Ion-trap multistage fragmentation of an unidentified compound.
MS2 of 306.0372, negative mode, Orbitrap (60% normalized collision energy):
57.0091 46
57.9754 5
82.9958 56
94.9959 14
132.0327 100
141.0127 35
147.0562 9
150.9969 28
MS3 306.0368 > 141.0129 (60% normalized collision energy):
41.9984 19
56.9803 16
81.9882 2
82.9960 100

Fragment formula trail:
C13H12N3O2S2- -(C8H7NOS)-> C5H5N2OS-
adduct	[M-H]-
formula	C13H13N3O2S2
smiles	COc1ccc(NC(=S)NNC(=O)c2cccs2)cc1
name	1-(4-methoxyphenyl)-3-(thiophene-2-carbonylamino)thiourea
